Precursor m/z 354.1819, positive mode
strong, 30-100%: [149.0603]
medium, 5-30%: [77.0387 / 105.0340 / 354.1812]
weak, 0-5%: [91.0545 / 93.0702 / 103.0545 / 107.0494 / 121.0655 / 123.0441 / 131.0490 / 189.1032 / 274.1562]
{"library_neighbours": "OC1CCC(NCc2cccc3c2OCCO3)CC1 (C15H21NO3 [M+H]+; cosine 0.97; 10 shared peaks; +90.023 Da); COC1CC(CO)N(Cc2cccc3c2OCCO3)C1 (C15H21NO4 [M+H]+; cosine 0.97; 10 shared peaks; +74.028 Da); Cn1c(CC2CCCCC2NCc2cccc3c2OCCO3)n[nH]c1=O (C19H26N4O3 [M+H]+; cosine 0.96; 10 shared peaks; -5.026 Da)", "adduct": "[M+H]+", "formula": "C20H23N3O3", "fragments": "149.0603 C9H9O2+; 105.0340 C7H5O+; 77.0387 C6H5+", "smiles": "CN1C(=O)CC(CNCc2cccc3c2OCCO3)C1c1ccncc1", "instrument": "Bruker timsTOF Pro 2", "collision_energy": "stepped 20/40/60 eV", "ccs": "185.1"}
